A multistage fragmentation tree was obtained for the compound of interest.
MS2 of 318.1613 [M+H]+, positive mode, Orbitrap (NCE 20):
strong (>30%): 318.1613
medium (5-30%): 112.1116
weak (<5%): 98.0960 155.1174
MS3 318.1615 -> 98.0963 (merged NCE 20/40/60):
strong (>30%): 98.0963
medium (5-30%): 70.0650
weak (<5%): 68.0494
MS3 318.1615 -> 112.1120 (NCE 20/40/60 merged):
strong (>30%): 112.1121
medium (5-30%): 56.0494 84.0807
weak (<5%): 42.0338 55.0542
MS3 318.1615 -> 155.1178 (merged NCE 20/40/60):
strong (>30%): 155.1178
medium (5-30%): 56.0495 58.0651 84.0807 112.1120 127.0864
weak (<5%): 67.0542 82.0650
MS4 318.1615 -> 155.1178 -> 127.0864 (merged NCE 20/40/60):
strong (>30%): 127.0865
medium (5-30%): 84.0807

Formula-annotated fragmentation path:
C17H21FN3O2+ -(C11H9FN2O2)-> C6H12N+
C17H21FN3O2+ -(C10H7FN2O2)-> C7H14N+
C17H21FN3O2+ -(C9H6FNO)-> C8H15N2O+ -(C2H4)-> C6H11N2O+
Formula	C17H20FN3O2
Smiles	CCN1CCCC1CNC(=O)c1cc(-c2ccccc2F)on1
